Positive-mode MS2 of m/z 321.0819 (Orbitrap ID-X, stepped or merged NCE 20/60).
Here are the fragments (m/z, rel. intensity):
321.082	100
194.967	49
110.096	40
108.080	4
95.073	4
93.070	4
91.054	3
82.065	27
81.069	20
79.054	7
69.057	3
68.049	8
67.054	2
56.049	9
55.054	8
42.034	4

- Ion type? [M+H]+
- Mass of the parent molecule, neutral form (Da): 320.0750
- Elemental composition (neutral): C16H17ClN2OS
- Identify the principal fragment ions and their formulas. 194.967 C9H4ClOS+, 110.096 C7H12N+, 82.065 C5H8N+
- Chemical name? Encenicline
- Structure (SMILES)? O=C(NC1CN2CCC1CC2)c1cc2cccc(Cl)c2s1
